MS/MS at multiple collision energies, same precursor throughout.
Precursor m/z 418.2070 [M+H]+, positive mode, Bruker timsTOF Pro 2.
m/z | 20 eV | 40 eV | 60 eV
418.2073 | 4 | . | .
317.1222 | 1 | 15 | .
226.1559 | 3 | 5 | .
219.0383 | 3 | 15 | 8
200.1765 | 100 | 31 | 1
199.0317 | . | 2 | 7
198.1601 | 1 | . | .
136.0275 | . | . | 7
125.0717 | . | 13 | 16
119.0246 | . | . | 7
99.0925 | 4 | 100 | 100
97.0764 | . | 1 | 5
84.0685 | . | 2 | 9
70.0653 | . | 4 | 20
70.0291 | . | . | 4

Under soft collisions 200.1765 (C10H22N3O+) leads; under hard collisions 99.0925 (C5H11N2+) leads.
Fragment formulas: 317.1222 C13H16F3N4O2+, 219.0383 C8H6F3N2O2+, 200.1765 C10H22N3O+, 99.0925 C5H11N2+, 70.0653 C4H8N+. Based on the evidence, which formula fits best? C18H26F3N5O3. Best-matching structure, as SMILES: C1CN(CC(=O)NC(C)CC)CCN1C(=O)Nc1ccc(OCC(F)(F)F)nc1. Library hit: 4-{[(butan-2-yl)carbamoyl]methyl}-N-[6-(2,2,2-trifluoroethoxy)pyridin-3-yl]piperazine-1-carboxamide.
